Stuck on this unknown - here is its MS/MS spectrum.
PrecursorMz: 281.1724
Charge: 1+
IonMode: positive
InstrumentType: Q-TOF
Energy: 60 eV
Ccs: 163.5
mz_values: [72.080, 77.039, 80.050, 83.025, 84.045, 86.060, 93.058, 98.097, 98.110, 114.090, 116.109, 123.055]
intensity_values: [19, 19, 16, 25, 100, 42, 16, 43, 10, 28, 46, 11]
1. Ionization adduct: [M+H]+
2. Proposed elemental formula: C12H20N6O2
3. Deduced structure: CC1CN(C(=O)NCc2nnnn2C2CC2)CCCO1
